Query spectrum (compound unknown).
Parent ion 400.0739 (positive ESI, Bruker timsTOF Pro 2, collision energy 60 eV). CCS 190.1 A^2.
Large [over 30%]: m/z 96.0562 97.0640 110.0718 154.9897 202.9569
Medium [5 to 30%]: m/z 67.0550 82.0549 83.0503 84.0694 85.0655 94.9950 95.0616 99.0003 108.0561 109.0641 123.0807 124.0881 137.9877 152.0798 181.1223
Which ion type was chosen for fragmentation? [M+H]+
Write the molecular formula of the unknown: C16H18ClN3O5S
Structure, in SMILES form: Cc1c(NS(=O)(=O)c2ccc(C(=O)O)c(Cl)c2)cnn1C1CCOCC1
